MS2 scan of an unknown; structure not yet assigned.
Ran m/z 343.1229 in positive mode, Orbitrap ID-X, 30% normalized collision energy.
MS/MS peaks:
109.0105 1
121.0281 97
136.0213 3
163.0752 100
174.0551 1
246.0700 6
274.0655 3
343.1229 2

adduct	[M+H]+
neutral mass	342.1150
formula	C17H18N4O2S
rdbe	11
groups	amide; benzene ring; thiophene
smiles	CC(C)Oc1ccc(C(=O)NCc2cn(-c3ccsc3)nn2)cc1
